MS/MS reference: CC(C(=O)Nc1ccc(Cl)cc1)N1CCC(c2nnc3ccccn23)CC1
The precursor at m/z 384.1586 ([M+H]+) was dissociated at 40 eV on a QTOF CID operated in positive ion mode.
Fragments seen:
data <- data.frame(x = c(110.0973, 172.0881, 186.1038, 229.1457),
  relInt = c(96, 9, 9, 100))
CCS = 196.1
